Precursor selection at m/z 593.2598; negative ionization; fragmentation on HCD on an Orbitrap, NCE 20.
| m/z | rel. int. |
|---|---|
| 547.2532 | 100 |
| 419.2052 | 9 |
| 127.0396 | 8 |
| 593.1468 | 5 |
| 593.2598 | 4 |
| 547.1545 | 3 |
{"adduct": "[M+HCOO]-", "candidate_formulas": "C23H41FN6O4S2 (+0.2 ppm), C24H45N4O4PS2 (-0.7 ppm), C29H40O10 (-1.0 ppm), C25H45ClN4O3S2 (-1.0 ppm); 174 CHNOPSFCl formulas within 5 ppm", "formula": "C29H40O10", "class": "Steroid lactones", "smiles": "CC1CC(O)C2(O)OC3CC4(C=O)C(CCC5C4CCC4(C)C(O)(C6=CC(=O)OC6)CCC54O)CC3OC2O1"}
